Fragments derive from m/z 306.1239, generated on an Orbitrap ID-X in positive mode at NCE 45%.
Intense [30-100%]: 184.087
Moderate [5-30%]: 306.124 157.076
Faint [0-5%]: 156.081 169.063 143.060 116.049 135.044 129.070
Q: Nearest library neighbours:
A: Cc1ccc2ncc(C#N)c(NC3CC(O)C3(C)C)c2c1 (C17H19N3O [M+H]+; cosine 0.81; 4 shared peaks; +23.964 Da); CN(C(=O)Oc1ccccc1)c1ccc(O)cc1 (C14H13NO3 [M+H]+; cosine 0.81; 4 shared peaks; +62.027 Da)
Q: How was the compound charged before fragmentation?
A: [M+H]+
Q: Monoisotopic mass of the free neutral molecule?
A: 305.1164
Q: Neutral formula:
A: C18H15N3O2
Q: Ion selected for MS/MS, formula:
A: C18H16N3O2+
Q: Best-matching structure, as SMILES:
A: Cc1cc2n(n1)C(c1ccc3c(c1)OCO3)Nc1ccccc1-2
